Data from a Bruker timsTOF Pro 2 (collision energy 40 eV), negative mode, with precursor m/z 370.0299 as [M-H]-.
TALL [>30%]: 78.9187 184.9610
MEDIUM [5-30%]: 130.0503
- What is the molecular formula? C15H18BrNO5
- What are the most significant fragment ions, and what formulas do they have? 184.9610 C7H6BrO-, 130.0503 C5H8NO3-, 78.9187 Br-
- Are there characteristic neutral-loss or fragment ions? 78.9187 = bromide
- Translate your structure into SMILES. Cc1ccc(OC(C)C(=O)N2CCOC(C(=O)O)C2)c(Br)c1
